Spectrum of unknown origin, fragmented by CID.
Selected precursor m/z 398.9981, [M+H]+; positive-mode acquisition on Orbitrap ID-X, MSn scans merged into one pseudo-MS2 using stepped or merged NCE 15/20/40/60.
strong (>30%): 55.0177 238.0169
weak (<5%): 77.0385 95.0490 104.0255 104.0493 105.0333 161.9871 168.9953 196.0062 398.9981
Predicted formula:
C16H12Cl2N2O4S
Identify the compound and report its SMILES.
O=C(CCN1C(=O)c2ccccc2S1(=O)=O)Nc1cc(Cl)ccc1Cl
